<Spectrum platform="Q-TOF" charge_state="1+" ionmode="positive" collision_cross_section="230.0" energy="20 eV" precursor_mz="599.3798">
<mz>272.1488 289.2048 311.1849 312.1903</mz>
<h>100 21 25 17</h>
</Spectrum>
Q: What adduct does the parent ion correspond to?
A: [2M+Na]+
Q: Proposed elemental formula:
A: C16H24N4O
Q: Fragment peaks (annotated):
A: 311.1849 C16H24N4NaO+
